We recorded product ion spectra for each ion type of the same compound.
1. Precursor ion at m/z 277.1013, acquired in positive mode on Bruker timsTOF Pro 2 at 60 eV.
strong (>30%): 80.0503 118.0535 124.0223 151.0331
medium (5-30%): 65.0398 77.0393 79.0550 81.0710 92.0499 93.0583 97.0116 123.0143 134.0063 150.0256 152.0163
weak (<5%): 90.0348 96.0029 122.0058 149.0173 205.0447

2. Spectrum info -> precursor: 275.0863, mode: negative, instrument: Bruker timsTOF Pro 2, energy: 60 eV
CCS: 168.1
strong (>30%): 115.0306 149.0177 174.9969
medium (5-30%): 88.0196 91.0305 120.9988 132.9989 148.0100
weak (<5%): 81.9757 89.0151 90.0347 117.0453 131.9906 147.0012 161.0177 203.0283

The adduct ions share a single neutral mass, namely 276.0940 from 277.1013 as [M+H]+, 276.0936 from 275.0863 as [M-H]-.
Based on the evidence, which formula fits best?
C14H16N2O2S
Peak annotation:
from the [M-H]- precursor, 174.9969 C8H3N2OS-; 149.0177 C7H5N2S-; 148.0100 C7H4N2S-; 132.9989 C7H3NS-; 131.9906 C7H2NS-
Structure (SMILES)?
O=C(Nc1ccc2ncsc2c1)C1CCC(O)CC1
